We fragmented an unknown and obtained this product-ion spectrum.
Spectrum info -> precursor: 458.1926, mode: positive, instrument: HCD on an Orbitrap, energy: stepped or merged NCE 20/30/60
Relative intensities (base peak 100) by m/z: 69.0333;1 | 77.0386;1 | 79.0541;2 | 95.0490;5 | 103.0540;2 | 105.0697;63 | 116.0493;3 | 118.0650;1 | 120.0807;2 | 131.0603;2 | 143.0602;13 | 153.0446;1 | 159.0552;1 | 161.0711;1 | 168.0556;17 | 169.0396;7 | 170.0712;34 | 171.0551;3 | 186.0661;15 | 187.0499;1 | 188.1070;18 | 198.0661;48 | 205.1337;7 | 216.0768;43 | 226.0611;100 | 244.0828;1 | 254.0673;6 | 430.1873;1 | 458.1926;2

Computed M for [M+H]+: 458.1926 - 1.0073 = 457.1853
Of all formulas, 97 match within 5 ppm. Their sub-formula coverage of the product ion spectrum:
C21H27ClF3N5O -0.7 ppm, 99%
C23H27N3O7 +0.9 ppm, 98%
C24H23N7O3 -2.0 ppm, 100%
We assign C24H23N7O3, which fits the MS/MS peaks best (-2.0 ppm; RDBE = 17).
Fragment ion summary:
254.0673 C12H8N5O2+, loss of C12H16N2O
205.1337 C12H17N2O+, loss of C12H7N5O2
188.1070 C12H14NO+, loss of C12H10N6O2
169.0396 C10H5N2O+, loss of C14H19N5O2
143.0602 C9H7N2+, loss of C15H17N5O3
105.0697 C8H9+, loss of C16H15N7O3
Structural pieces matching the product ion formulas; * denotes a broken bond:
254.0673 *C(=O)Cn1cnc2c(nnn2-c2ccccc2)c1=O
205.1337 *NCc1ccccc1CN1CCCC1=O
188.1070 *Cc1ccccc1CN1CCCC1=O
105.0697 *Cc1ccccc1C*
The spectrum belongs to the C24H23N7O3 compound O=C(Cn1cnc2c(nnn2-c2ccccc2)c1=O)NCc1ccccc1CN1CCCC1=O.
A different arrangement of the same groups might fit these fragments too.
